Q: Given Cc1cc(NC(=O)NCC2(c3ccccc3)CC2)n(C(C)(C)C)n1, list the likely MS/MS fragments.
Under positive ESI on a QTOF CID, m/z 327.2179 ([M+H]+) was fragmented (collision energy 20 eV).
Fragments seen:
(98.072,2%)
(124.051,17%)
(131.086,16%)
(141.078,79%)
(148.113,42%)
(228.151,3%)
(271.156,100%)
CCS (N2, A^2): 184.4
